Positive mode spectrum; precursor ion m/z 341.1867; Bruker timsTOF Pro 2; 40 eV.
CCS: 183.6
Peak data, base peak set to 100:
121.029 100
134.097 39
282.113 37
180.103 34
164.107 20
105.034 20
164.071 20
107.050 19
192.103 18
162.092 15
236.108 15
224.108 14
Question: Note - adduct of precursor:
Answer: [M+H]+
Question: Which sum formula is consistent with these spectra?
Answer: C20H24N2O3
Question: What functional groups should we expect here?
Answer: amide, benzene ring
Question: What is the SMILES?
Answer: CCN(C)C(=O)c1cccc(OCC(=O)Nc2cc(C)cc(C)c2)c1
